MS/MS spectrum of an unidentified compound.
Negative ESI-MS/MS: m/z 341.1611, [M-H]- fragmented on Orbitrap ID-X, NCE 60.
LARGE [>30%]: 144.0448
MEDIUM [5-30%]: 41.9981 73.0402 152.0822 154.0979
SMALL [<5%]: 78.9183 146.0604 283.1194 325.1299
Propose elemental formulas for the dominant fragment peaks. 154.0979 C7H12N3O-; 152.0822 C7H10N3O-; 144.0448 C9H6NO-; 73.0402 C2H5N2O-; 41.9981 CNO-
The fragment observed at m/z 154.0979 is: C7H12N3O-
Neutral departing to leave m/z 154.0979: C11H9NO2
From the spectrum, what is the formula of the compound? C18H22N4O3
Suggested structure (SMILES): COc1ccc2[nH]cc(CC(=O)N3CCC4C(C3)NC(=O)N4C)c2c1
Name: (3aR,7aS)-5-[2-(5-methoxy-1H-indol-3-yl)acetyl]-1-methyl-octahydro-1H-imidazo[4,5-c]pyridin-2-one
